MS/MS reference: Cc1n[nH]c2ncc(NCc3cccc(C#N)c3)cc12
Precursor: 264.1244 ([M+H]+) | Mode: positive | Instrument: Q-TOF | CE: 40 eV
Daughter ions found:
80.037 5
89.039 2
93.045 4
93.058 4
94.053 5
107.049 14
116.050 14
120.056 14
120.068 2
121.064 52
133.051 2
147.067 5
148.075 100
